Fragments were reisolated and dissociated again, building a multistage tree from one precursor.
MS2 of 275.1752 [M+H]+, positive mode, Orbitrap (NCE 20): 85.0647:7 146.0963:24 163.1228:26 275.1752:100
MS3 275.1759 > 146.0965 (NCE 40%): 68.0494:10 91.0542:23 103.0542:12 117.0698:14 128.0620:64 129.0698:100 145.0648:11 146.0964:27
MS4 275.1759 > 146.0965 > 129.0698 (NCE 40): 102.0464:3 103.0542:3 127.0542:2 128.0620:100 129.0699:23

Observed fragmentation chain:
C16H23N2O2+ -(C6H11NO2)-> C10H12N+ -(H3N)-> C10H9+
Q: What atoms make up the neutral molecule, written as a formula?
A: C16H22N2O2
Q: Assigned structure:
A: NC1CN(C(=O)C2CCOCC2)CC1c1ccccc1
